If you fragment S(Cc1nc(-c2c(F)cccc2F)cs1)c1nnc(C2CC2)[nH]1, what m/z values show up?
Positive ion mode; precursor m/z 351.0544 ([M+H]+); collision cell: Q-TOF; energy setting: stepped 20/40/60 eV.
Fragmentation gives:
• 170.000 — 100
• 210.019 — 42
• 351.055 — 42
• 127.035 — 6
• 241.991 — 5
• 110.072 — 4
Ion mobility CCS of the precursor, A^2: 172.7
